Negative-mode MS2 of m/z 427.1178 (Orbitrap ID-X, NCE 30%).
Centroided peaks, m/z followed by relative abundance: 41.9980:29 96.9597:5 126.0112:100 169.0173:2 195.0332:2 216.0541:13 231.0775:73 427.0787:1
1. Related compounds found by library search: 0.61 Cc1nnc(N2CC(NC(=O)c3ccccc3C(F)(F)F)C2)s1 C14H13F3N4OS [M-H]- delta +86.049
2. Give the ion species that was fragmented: [M-H]-
3. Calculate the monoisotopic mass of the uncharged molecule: 428.1251
4. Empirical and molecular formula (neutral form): C21H21ClN4O4
5. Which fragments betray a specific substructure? 41.9980 = cyanate
6. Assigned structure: COc1ccc(-c2ccc(=O)n(CCNC(=O)Nc3ccccc3Cl)n2)cc1OC
